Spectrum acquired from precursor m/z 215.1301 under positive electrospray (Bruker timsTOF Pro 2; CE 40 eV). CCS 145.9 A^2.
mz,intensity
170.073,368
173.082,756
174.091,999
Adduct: [M+H-CH3OH]+. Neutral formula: C13H18N4O. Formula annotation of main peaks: 174.091 C9H10N4+, 173.082 C9H9N4+, 170.073 C10H8N3+. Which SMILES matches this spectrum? C=CCN(CCOC)c1nccn2nc(C)cc12.
